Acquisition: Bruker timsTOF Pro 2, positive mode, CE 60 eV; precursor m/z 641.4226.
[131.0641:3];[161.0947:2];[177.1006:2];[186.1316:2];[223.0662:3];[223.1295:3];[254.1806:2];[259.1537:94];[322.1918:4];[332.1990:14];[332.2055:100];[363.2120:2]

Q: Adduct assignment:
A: [2M+Na]+
Q: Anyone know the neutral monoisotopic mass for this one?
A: 309.2165
Q: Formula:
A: C15H27N5O2
Q: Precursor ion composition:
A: C30H54N10NaO4+
Q: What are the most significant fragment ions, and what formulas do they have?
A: 332.2055 C15H27N5NaO2+, 259.1537 C12H20N4NaO+
Q: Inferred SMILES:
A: CCCn1c(C)nnc1CN1CCCC(O)(CC(=O)NC)C1
